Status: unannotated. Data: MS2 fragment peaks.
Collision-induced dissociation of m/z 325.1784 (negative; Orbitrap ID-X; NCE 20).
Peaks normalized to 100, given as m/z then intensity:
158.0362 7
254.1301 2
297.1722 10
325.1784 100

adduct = [M-H]-
formula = C17H22N6O
smiles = CCn1nnnc1-c1cccc(NC(=O)N2CCC(C3CC3)C2)c1
